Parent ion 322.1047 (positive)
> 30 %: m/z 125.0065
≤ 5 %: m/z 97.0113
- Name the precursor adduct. [M+H]+
- Monoisotopic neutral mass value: 321.0970
- Formula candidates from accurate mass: C8H21Cl2N5O4 (+1.1 ppm), C15H19N3OS2 (+1.5 ppm), C9H16ClN7O4 (+6.8 ppm); 62 CHNOPSFCl formulas within 10 ppm
- Composition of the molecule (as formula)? C15H19N3OS2
- Assigned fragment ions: 125.0065 C6H5OS+; 97.0113 C5H5S+
- Canonical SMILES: Cc1ccsc1C(=O)N1CCN(c2nc(C)c(C)s2)CC1
- Instrument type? Bruker timsTOF Pro 2
- Energy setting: 40 eV
- Collision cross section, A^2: 172.5
